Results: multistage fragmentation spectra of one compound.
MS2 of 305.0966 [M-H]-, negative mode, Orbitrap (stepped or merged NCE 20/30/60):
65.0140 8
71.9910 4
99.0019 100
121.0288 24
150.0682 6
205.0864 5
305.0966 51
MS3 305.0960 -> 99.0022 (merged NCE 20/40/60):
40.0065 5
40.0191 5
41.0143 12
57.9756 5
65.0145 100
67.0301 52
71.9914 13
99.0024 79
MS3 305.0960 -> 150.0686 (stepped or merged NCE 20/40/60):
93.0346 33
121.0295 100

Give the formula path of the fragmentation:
C15H17N2O3S- -(C12H14O3)-> C3H3N2S-
C15H17N2O3S- -(C6H7N2OS)-> C9H10O2-
Formula: C15H18N2O3S
Smiles: C(C(=O)Nc1nccs1)c1ccc(OCC)c(OCC)c1
